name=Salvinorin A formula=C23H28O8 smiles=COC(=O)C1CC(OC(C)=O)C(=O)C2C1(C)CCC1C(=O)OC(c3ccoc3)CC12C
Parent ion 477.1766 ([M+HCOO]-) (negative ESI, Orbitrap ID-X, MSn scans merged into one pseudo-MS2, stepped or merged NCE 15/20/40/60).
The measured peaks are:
Ion m/z  Relative intensity %
44.9976  100
59.0136  91
431.1707  53
371.1498  24
327.1597  17
389.1600  17
295.1338  15
313.1442  9
165.0556  6
269.0454  4
108.0216  4
251.1436  3
